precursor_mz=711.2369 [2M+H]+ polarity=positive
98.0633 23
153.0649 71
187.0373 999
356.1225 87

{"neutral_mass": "355.1144", "formula": "C16H16F3N3O3", "precursor_ion": "C32H33F6N6O6+", "smiles": "Cc1cc(C(F)(F)F)ccc1C(=O)NC1COCC1Oc1cn[nH]c1", "instrument": "Bruker timsTOF Pro 2", "collision_energy": "60 eV", "ccs": "242.8"}
